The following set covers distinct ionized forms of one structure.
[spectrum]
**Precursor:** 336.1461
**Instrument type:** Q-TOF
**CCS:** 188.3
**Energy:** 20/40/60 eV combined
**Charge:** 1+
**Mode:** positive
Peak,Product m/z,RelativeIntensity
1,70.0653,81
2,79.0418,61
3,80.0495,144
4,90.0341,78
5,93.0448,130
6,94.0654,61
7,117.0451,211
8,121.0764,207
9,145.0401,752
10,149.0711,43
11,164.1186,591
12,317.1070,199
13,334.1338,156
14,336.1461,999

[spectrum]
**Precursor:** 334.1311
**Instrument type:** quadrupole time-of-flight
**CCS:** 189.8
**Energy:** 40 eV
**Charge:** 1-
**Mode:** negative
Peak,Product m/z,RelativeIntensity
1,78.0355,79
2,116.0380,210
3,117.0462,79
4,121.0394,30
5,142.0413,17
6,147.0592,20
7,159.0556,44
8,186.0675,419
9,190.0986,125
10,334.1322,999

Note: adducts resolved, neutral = 335.1388 from 336.1461 as [M+H]+, 335.1384 from 334.1311 as [M-H]-.
1. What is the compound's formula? C18H17N5O2
2. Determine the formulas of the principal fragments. from the [M+H]+ precursor, 164.1186 C9H14N3+, 145.0401 C8H5N2O+, 121.0764 C7H9N2+, 117.0451 C7H5N2+, 80.0495 C5H6N+
3. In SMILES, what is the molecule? O=C(c1ccncc1)N1CCN(C(=O)c2ccc3[nH]ncc3c2)CC1
